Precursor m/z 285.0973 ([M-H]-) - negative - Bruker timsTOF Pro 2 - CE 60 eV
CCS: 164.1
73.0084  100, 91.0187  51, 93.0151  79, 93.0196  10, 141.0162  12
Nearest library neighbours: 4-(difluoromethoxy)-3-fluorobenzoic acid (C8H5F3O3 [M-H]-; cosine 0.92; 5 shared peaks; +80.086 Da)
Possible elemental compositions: C12H13F3N4O (+1.5 ppm), C8H20FN4O2PS (+6.0 ppm), C9H22N2O4S2 (+8.7 ppm); 33 CHNOPSFCl formulas within 10 ppm
From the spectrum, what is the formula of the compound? C12H13F3N4O
Can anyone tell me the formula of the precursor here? C12H12F3N4O-
Which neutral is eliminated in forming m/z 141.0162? C5H9FN4
Structure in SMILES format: Cc1nc(NCc2ccc(OC(F)F)c(F)c2)n(C)n1
